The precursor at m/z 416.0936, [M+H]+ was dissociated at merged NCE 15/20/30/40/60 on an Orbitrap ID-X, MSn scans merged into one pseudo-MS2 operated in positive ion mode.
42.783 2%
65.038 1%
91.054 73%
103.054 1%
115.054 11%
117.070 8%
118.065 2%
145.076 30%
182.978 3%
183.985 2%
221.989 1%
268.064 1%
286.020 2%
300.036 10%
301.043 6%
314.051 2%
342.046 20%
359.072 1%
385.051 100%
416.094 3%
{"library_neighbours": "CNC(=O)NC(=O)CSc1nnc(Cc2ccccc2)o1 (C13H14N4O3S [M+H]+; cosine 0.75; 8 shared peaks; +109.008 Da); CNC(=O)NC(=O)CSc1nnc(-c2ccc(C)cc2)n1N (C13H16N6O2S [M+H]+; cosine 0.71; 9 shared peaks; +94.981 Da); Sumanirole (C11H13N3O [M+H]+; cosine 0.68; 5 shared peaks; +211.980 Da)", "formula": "C19H18ClN5O2S", "fragments": "385.051 C18H14ClN4O2S+, 342.046 C17H13ClN3OS+, 300.036 C15H11ClN3S+, 91.054 C7H7+", "smiles": "CNC(=O)NC(=O)CSc1nnc(Cc2ccccc2)n1-c1ccc(Cl)cc1"}
